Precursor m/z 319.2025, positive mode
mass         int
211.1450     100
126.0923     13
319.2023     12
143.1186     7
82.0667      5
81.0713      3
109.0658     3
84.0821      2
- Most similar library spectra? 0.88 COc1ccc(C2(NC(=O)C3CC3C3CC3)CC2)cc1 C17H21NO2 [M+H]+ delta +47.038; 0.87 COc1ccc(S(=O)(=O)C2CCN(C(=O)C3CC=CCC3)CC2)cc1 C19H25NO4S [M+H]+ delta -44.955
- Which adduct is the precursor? [M+H]+
- Mass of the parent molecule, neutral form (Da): 318.1943
- Identify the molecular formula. C18H26N2O3
- What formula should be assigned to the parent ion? C18H27N2O3+
- Class-specific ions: 84.0821 = tetrahydropyridinium (piperidine type)
- What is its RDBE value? 7
- Can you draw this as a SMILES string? Cc1cccc(OCCCC(=O)N2CCC(CC(N)=O)CC2)c1
- Which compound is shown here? 2-{1-[4-(3-methylphenoxy)butanoyl]piperidin-4-yl}acetamide
- Instrument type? Bruker timsTOF Pro 2
- CE: stepped 20/40/60 eV
- CCS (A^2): 183.6
